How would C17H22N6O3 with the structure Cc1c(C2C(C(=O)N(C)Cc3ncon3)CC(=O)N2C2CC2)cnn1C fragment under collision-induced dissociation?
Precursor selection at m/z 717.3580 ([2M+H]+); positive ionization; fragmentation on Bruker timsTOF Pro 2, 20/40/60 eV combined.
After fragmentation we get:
       m/z     height
  150.0554       0.25
  164.1190       0.10
  218.1291       0.17
  246.1240       1.00
  263.1138       0.34
  302.1256       0.03
  359.1822       0.70
